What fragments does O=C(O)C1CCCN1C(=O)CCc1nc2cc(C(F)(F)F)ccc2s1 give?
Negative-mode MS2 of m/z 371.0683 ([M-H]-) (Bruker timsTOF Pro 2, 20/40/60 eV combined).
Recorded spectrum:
large: [114.056 [C5H8NO2-], 201.994 [C8H3F3NS-], 327.078 [C15H14F3N2OS-], 371.068 [C16H14F3N2O3S-]]
medium: [181.988 [C8H2F2NS-], 191.002, 228.010 [C10H5F3NS-], 256.004, 353.057 [C16H12F3N2O2S-]]
small: [161.982 [C8HFNS-], 192.009]
CCS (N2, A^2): 185.8
